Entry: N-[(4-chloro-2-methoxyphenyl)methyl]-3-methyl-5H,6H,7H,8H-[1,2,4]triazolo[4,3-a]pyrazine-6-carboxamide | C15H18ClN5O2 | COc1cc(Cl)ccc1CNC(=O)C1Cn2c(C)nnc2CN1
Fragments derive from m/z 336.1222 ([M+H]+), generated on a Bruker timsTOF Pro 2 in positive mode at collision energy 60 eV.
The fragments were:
30-100% at m/z 125.0159.
5-30% at m/z 89.0392, 99.0002, 155.0262.
0-5% at m/z 91.0541, 96.0561, 110.0722, 137.0829.
